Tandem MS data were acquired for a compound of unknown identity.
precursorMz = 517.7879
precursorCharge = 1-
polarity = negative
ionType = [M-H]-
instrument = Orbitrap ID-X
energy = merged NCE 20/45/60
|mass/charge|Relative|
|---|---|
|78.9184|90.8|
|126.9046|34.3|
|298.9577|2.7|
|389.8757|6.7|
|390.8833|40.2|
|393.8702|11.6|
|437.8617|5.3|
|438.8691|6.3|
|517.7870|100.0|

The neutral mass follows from [M-H]- as 517.7879 + 1.0073 = 518.7952 Da.
Elemental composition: C15H8Br2INO2, -2.8 ppm, RDBE 11.
Consistent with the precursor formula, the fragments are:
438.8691 C15H7BrINO2-, loss of a bromine radical (Br)
437.8617 C15H6BrINO2-, loss of hydrogen bromide (BrH)
393.8702 C14H6BrIN-, loss of CHBrO2
390.8833 C15H7Br2NO2-, loss of an iodine radical (I)
389.8757 C15H6Br2NO2-, loss of hydrogen iodide (HI)
126.9046 I-, loss of C15H7Br2NO2; iodide
78.9184 Br-, loss of C15H7BrINO2; bromide
Fragment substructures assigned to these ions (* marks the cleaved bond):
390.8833 *c1ccc2c(c1)C(=Cc1cc(Br)c(O)c(Br)c1)C(=O)N2
389.8757 *c1ccc2c(c1)C(=Cc1cc(Br)c(O)c(Br)c1)C(=O)N2
The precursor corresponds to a C15H8Br2INO2 species with structure O=C1Nc2ccc(I)cc2C1=Cc1cc(Br)c(O)c(Br)c1.
